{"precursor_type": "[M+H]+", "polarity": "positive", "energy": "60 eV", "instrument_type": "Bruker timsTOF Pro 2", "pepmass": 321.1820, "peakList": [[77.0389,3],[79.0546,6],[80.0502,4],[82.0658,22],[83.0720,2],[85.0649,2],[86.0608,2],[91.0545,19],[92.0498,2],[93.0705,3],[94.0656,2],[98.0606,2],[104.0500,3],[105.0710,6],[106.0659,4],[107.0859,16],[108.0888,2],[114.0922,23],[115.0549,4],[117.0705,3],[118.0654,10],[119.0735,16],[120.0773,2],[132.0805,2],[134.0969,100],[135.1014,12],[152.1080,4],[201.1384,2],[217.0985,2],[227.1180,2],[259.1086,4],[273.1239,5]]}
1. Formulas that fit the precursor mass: C17H24N2O4 (+3.5 ppm), C7H23ClF2N10 (-5.2 ppm), C16H27F2O2P (+9.5 ppm); 29 CHNOPSFCl formulas within 10 ppm
2. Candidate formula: C17H24N2O4
3. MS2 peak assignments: 134.0969 C9H12N+; 114.0922 C6H12NO+; 82.0658 C5H8N+
4. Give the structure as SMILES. COCC1(C(=O)O)CCCN1C(=O)c1ccc(C(C)(C)C)cn1
